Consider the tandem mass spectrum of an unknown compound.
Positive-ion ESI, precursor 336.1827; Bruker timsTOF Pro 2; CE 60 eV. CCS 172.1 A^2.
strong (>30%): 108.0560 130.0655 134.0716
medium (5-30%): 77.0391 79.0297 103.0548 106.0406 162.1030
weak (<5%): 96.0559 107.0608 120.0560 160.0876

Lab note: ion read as [M+H]+, so M = 336.1827 - 1.0073 = 335.1754 Da.
10 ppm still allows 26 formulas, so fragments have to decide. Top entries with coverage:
C16H22FN5O2 -1.0 ppm, 100%
C19H21N5O +2.4 ppm, 100%
C17H26N3O2P -2.5 ppm, 100%
C18H26ClN3O -3.0 ppm, 100%
C16H25N5OS -7.6 ppm, 100%
Result: C19H21N5O (+2.4 ppm, RDBE 12). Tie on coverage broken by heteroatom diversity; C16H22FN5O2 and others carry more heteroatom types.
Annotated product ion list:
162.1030 C9H12N3+, loss of C10H10N2O
134.0716 C7H8N3+, loss of C12H14N2O
130.0655 C9H8N+, loss of C10H14N4O; indolylmethyl (quinolinium)
108.0560 C5H6N3+, loss of C14H16N2O
79.0297 C4H3N2+, loss of C15H19N3O
Here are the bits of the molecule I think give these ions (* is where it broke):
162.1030 *C1CCCN(c2ncccn2)C1
130.0655 *Cc1c[nH]c2ccccc12
79.0297 *c1ncccn1
This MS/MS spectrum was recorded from O=C(Cc1c[nH]c2ccccc12)NC1CCCN(c2ncccn2)C1, which has the formula C19H21N5O.
The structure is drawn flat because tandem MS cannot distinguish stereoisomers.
